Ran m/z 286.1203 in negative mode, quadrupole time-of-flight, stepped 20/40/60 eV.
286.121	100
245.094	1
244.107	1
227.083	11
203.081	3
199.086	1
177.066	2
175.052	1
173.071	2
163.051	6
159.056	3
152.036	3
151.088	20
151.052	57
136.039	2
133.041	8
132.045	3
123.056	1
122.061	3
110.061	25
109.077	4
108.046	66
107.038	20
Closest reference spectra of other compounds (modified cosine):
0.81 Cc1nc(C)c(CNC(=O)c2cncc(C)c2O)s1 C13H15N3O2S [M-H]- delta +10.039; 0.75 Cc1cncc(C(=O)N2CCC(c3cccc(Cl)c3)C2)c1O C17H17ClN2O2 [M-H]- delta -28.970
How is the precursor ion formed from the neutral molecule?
[M-H]-
Exact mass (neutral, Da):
287.1270
Empirical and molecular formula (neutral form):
C15H17N3O3
Fragment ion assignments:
151.052 C7H7N2O2-, 110.061 C6H8NO-, 108.046 C6H6NO-
Deduced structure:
Cc1cc(C2CCCN2C(=O)c2cncc(C)c2O)on1
Give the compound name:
3-methyl-5-[2-(3-methyl-1,2-oxazol-5-yl)pyrrolidine-1-carbonyl]pyridin-4-ol
